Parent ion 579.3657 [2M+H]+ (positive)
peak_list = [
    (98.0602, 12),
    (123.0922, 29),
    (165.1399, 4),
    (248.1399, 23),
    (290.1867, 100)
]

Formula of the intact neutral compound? C16H23N3O2. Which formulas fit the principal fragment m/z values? 290.1867 C16H24N3O2+; 248.1399 C13H18N3O2+; 165.1399 C10H17N2+; 123.0922 C7H11N2+; 98.0602 C5H8NO+. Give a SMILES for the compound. CC(C)N(C)c1cccc(NC(=O)C2CCCC(=O)N2)c1. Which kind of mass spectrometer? Bruker timsTOF Pro 2. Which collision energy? 20/40/60 eV combined. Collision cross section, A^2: 235.1.
